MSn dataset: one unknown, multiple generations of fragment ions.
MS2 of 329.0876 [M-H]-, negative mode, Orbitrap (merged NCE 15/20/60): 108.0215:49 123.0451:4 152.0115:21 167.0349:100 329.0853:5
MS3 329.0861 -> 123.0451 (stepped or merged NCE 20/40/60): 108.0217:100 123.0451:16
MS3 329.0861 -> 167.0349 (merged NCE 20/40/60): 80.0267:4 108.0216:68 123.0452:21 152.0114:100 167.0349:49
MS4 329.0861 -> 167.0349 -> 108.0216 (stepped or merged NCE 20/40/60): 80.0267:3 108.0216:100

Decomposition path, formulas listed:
C14H17O9- -(C7H10O7)-> C7H7O2-
C14H17O9- -(C6H10O5)-> C8H7O4- -(C2H3O2)-> C6H4O2-
- What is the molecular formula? C14H18O9
- What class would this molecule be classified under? Phenylpropanoids and polyketides > Tannins > Hydrolyzable tannins
- Pathway, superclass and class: Shikimates and Phenylpropanoids > Phenolic acids (C6-C1)
- Predicted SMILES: COc1cc(C(=O)O)ccc1OC1OC(CO)C(O)C(O)C1O
- Identify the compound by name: VANILLIC ACID 4-BETA-D-GLUCOSIDE
